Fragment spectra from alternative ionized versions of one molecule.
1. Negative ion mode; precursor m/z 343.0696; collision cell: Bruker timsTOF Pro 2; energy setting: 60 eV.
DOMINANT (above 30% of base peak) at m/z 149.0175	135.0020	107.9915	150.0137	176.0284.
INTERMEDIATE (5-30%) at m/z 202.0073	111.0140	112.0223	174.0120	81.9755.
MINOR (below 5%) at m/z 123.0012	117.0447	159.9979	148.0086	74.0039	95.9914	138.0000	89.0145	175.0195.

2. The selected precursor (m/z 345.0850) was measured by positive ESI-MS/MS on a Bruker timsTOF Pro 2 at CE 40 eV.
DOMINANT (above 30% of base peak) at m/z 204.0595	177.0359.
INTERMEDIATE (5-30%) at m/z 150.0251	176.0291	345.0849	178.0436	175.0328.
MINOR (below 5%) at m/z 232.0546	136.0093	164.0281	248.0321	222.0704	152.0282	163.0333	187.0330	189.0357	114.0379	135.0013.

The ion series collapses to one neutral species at 344.0769 from 343.0696 as [M-H]-; 344.0777 from 345.0850 as [M+H]+.
What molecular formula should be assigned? C16H16N4OS2. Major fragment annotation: from the [M-H]- precursor, 176.0284 C8H6N3S-, 150.0137 C6H4N3S-, 149.0175 C7H5N2S-, 135.0020 C6H3N2S-, 107.9915 C5H2NS-. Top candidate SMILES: Cc1cc(NC(=O)C2CCCN2c2ncnc3sccc23)cs1.
